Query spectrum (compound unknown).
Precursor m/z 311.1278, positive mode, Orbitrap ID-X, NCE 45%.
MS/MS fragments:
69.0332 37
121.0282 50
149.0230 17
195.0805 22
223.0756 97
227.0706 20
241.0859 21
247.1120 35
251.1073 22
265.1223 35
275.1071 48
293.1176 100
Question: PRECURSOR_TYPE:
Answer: [M+H-H2O]+
Question: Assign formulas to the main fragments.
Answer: 293.1176 C19H17O3+; 275.1071 C19H15O2+; 223.0756 C15H11O2+; 121.0282 C7H5O2+; 69.0332 C4H5O+
Question: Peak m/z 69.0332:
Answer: C4H5O+
Question: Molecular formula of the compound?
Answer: C19H20O5
Question: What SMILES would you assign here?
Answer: C1(O)c2c(O)cccc2C(=O)C2C3=C(CCC21O)CC(C)CC3=O
Question: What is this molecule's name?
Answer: Panglimycin C
